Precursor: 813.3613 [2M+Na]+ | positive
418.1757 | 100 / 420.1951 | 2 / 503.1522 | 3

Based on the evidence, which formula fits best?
C22H25N3O4
MS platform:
Bruker timsTOF Pro 2
Which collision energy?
20 eV
